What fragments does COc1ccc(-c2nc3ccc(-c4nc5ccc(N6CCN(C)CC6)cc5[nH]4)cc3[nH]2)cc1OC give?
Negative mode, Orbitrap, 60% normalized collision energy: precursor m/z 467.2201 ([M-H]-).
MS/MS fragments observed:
mz,intensity,formula
409.1768,100,C24H21N6O-
437.1718,23,C25H21N6O2-
381.1820,14,C23H21N6-
451.1876,13,C26H23N6O2-
423.1925,6,C25H23N6O-
350.1033,3,C21H12N5O-
325.0955,2,
